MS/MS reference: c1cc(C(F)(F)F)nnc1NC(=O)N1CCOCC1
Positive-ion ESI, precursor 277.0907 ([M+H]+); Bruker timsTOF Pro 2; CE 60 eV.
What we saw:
mz <- c(114.016, 70.030, 142.011, 114.056, 75.006, 94.010, 190.022, 88.076, 68.996, 87.006, 70.067)
RelativeIntensity <- c(1.00, 0.87, 0.71, 0.59, 0.28, 0.22, 0.21, 0.11, 0.07, 0.06, 0.04)
CCS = 158.5
